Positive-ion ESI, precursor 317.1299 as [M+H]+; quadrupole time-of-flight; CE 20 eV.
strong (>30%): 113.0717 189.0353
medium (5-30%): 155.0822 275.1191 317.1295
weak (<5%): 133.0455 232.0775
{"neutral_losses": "C2H2O (ketene) to 275.1191", "formula": "C17H17FN2O3", "smiles": "CC(=O)N1CCN(C(=O)c2ccc(-c3ccc(F)cc3)o2)CC1"}
